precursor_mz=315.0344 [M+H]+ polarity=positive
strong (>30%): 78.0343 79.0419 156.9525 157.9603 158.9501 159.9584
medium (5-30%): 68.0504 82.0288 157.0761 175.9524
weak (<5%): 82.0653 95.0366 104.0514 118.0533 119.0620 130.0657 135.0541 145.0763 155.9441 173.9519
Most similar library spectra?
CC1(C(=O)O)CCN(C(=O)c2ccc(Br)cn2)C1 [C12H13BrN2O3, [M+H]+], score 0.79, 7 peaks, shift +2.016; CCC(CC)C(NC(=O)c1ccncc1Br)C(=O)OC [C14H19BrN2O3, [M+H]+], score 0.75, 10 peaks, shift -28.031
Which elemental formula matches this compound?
C12H15BrN2O3
Identify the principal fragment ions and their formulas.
157.9603 C5H5BrN+; 79.0419 C5H5N+; 78.0343 C5H4N+
Rings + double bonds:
6
In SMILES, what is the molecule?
COC1CC(CO)N(C(=O)c2ccncc2Br)C1
Name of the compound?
[(2S,4S)-1-(3-bromopyridine-4-carbonyl)-4-methoxypyrrolidin-2-yl]methanol
MS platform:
Bruker timsTOF Pro 2
CE:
60 eV
CCS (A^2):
161.5
